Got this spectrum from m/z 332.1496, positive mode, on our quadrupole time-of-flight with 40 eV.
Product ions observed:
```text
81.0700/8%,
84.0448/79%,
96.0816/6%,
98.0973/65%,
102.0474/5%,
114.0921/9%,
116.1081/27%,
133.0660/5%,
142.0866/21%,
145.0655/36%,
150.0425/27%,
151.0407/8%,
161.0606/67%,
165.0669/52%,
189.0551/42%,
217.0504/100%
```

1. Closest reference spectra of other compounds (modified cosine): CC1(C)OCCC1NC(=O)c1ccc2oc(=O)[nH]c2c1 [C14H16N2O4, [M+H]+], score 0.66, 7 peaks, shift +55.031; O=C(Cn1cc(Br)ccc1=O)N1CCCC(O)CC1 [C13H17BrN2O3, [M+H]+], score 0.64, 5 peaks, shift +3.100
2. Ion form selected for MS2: [M+H]+
3. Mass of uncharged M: 331.1420
4. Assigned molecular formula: C18H21NO5
5. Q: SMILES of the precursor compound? c1cc(OC)cc2oc(=O)cc(CC(=O)N3CC(C)OC(C)C3)c12
6. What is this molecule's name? 4-[2-(2,6-dimethylmorpholin-4-yl)-2-oxoethyl]-7-methoxy-2H-chromen-2-one
